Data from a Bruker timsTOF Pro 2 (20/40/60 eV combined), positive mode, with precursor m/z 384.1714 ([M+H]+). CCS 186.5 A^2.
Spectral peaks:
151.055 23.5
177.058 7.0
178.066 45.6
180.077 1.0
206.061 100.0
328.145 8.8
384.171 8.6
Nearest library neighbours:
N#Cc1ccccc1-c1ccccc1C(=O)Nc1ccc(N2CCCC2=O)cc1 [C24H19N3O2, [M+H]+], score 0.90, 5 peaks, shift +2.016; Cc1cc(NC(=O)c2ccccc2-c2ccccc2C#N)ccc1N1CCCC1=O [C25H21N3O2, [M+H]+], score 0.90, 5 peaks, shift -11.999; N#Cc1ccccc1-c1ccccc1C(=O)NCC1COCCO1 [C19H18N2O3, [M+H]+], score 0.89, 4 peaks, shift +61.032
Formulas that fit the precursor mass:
C24H21N3O2 (+1.9 ppm), C19H21F4N3O (+5.3 ppm), C11H23F2N9O2S (-5.8 ppm); 83 CHNOPSFCl formulas within 10 ppm
Which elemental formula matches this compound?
C24H21N3O2
Elemental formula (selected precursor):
C24H22N3O2+
Determine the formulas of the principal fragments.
328.145 C21H18N3O+; 206.061 C14H8NO+; 178.066 C13H8N+; 177.058 C13H7N+; 151.055 C12H7+
Structure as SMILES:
CCC(=O)Nc1ccc(NC(=O)c2ccccc2-c2ccccc2C#N)cc1C
